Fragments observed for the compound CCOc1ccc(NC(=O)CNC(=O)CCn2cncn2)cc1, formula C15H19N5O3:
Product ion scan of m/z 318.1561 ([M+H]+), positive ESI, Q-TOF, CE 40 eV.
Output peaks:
192.1027 12.0; 174.0918 6.0; 153.0777 73.4; 150.0922 8.1; 150.0558 60.8; 138.0917 84.1; 126.1153 3.7; 124.0512 100.0; 122.0605 54.3; 112.0397 22.2; 110.0603 22.2; 108.0448 7.9; 107.0492 13.8; 84.0451 60.4; 70.0403 13.6
Ion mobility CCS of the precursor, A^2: 172.2
